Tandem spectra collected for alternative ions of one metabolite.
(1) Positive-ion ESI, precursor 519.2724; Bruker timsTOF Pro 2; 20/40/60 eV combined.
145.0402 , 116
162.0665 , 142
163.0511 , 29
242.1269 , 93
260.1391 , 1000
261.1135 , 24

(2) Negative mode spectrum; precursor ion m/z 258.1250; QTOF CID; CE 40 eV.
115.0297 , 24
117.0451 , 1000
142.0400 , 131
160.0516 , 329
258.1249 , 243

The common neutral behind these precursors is 259.1326 from 519.2724 as [2M+H]+, 259.1323 from 258.1250 as [M-H]-.
{"formula": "C14H17N3O2", "fragments": "from the [M-H]- precursor, 160.0516 C8H6N3O-; 142.0400 C8H4N3-; 117.0451 C7H5N2-", "name": "N-(3-hydroxycyclohexyl)-1H-1,3-benzodiazole-5-carboxamide", "smiles": "O=C(NC1CCCC(O)C1)c1ccc2[nH]cnc2c1"}
